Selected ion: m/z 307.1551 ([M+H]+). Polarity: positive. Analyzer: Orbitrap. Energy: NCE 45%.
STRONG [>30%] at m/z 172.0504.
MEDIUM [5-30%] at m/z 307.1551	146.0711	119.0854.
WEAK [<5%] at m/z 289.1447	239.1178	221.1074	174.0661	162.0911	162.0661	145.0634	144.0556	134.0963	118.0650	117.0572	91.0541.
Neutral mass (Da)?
306.1481
Determine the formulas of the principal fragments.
172.0504 C9H6N3O+, 146.0711 C8H8N3+, 144.0556 C8H6N3+, 134.0963 C9H12N+, 119.0854 C9H11+
What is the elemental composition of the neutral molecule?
C18H18N4O
Degree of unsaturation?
12
Predicted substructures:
amide, benzene ring, pyridine, pyrazole
Write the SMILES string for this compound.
Cc1cc(C)c(NC(=O)c2ccc(-n3cccn3)nc2)c(C)c1
Compound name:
N-mesityl-6-(1H-pyrazol-1-yl)nicotinamide
